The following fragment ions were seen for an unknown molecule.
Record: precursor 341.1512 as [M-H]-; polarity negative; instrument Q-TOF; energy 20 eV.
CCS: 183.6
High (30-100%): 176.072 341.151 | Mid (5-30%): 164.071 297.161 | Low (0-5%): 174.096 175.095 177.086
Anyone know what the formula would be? C19H22N2O4. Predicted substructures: carboxylic acid, amide, benzene ring. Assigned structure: Cc1noc(C)c1C(C)CC(=O)N1Cc2ccccc2CC1C(=O)O.
